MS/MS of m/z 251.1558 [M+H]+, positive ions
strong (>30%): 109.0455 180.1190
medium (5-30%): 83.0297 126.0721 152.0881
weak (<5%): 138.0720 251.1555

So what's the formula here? C14H19FN2O
Main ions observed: 180.1190 C11H15FN+; 152.0881 C9H11FN+; 109.0455 C7H6F+
Structure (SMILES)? CC(N)C(=O)N(Cc1ccccc1F)C1CCC1
State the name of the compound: (2R)-2-amino-N-cyclobutyl-N-[(2-fluorophenyl)methyl]propanamide
Which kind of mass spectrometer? Bruker timsTOF Pro 2
CE: 20/40/60 eV combined
Collision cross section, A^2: 155.3
